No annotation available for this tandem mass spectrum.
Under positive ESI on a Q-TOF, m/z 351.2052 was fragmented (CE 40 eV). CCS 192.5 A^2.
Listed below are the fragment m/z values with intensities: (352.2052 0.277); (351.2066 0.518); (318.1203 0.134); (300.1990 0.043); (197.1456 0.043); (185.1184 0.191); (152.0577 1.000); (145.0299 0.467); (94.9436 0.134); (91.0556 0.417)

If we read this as [M+Na]+, the neutral should be 351.2052 - 22.9892 = 328.2160 Da.
Within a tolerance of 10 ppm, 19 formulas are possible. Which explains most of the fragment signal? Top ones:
C17H29FN2O3 -0.7 ppm, 80%
C20H28N2O2 +2.7 ppm, 78%
C15H26F2N6 -8.3 ppm, 80%
Equally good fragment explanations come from C20H28N2O2 and C15H26F2N6. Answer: C20H28N2O2, with +2.7 ppm error and RDBE 8.
Sub-formulas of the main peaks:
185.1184 C11H16NNa+, loss of C9H12NO2
152.0577 C7H8N2O2+, loss of C13H20Na
91.0556 C7H7+, loss of C13H21N2NaO2; benzyl/tropylium
Answer: C20H28N2O2, CC(=O)N1CCCC(C(=O)N2CCc3c(cccc3C(C)C)C2)C1
